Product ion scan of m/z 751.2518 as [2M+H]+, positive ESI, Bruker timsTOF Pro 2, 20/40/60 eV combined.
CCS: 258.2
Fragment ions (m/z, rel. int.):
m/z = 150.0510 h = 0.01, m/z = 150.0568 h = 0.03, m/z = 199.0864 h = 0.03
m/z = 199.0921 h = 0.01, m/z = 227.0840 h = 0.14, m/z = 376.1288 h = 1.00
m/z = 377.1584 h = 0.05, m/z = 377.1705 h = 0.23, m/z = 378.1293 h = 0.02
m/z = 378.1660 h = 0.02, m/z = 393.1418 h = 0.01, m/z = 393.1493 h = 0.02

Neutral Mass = 375.1219
Fragments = 376.1288 C21H18N3O4+
Formula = C21H17N3O4
Smiles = O=C(Nc1cccc2cnccc12)C1CC(=O)N(c2ccc3c(c2)OCO3)C1
